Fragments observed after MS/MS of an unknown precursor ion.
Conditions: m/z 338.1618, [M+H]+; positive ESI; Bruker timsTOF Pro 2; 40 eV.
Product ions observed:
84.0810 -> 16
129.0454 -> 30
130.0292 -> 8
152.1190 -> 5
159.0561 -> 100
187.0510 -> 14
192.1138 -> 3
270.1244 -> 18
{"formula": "C18H19N5O2", "smiles": "O=C(Cn1cnc2ccccc2c1=O)N1CCCC1Cn1cccn1"}
